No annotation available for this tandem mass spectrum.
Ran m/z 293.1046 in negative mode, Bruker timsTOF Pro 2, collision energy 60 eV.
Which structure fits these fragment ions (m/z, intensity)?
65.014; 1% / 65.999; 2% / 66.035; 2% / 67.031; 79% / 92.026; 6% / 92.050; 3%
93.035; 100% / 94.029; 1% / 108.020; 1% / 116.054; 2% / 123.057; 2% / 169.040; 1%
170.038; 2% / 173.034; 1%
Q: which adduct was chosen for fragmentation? [M-H]-
Neutral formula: C16H14N4O2
What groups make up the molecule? amide; benzene ring; pyridine; pyrazole
SMILES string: O=C(NCc1ccnc(Oc2ccccc2)c1)c1cn[nH]c1
